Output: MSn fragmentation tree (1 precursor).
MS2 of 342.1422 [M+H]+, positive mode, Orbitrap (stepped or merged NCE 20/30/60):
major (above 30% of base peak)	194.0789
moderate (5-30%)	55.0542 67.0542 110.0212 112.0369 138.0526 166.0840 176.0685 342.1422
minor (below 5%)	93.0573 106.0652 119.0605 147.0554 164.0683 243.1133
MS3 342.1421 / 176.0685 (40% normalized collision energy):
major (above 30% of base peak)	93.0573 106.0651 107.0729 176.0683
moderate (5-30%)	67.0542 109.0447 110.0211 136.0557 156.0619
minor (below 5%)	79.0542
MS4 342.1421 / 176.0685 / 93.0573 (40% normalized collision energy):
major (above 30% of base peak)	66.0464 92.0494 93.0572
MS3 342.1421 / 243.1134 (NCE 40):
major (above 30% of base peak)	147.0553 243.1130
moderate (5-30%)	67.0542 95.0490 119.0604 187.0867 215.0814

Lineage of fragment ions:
C16H19F3N3O2+, minus C8H10N2O2 gives C8H9F3N+, minus C2H2F3 gives C6H7N+
C16H19F3N3O2+, minus C2H4F3N gives C14H15N2O2+
{"formula": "C16H18F3N3O2", "smiles": "O=C1CN(C(=O)C2CCN(CC(F)(F)F)CC2)c2ccccc2N1"}
